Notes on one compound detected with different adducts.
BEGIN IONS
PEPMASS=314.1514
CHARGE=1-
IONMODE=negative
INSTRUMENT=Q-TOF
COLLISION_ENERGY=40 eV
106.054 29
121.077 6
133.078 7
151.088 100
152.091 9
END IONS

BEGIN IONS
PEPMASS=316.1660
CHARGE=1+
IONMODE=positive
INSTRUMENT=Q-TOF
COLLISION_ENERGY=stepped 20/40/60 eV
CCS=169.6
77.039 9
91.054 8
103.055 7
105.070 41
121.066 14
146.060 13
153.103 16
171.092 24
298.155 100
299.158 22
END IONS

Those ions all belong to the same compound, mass 315.1587 from 314.1514 as [M-H]-, 315.1587 from 316.1660 as [M+H]+.
{"formula": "C17H21N3O3", "fragments": "from the [M-H]- precursor, 151.088 C8H11N2O-; 133.078 C8H9N2-; 121.077 C7H9N2-; 106.054 C6H6N2-", "smiles": "O=C(NCc1cccc(CO)c1)C1CCCOC1c1cn[nH]c1"}
